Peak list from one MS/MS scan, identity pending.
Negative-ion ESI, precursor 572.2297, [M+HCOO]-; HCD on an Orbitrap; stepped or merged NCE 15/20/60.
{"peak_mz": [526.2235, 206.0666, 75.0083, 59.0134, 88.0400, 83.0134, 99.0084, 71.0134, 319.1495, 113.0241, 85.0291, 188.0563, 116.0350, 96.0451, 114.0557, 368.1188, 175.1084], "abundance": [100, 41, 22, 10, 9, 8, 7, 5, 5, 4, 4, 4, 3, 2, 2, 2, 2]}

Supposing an [M+HCOO]- ion, M works out to 572.2297 - 44.9982 = 527.2315 Da.
formula_candidates=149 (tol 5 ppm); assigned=C20H37N3O13; error=-2.2 ppm; rdbe=4
Here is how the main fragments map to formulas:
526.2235 C20H36N3O13-, loss of formic acid from the adduct (CH2O2)
206.0666 C7H12NO6-, loss of C14H26N2O9
88.0400 C3H6NO2-, loss of C18H32N2O13
75.0083 C2H3O3-, loss of C19H35N3O12
59.0134 C2H3O2-, loss of C19H35N3O13; acetate or sugar cross-ring ion
Q: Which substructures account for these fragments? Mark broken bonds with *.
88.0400 *OC(*)C(N)CO
Record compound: hygromycin b [C20H37N3O13] CNC1CC(N)C(O)C(OC2OC(CO)C(O)C3OC4(OC(C(N)CO)C(O)C(O)C4O)OC23)C1O
Assign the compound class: Organic oxygen compounds > Organooxygen compounds > Carbohydrates and carbohydrate conjugates
Family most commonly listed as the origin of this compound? Streptomycetaceae
